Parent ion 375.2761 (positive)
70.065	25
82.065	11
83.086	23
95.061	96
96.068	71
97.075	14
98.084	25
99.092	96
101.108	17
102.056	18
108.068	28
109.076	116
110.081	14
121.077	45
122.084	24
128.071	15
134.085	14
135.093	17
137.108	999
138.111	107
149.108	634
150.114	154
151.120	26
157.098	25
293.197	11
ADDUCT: [M+H]+
FORMULA: C21H34N4O2
SMILES: C1CCCc2nc(C)c(CN3CCN(C(=O)COC4CCCCC4)CC3)n21
NAME: 2-(cyclohexyloxy)-1-[4-({2-methyl-5H,6H,7H,8H-imidazo[1,2-a]pyridin-3-yl}methyl)piperazin-1-yl]ethan-1-one
INSTRUMENT: Bruker timsTOF Pro 2
COLLISION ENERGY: 60 eV
CCS: 202.6
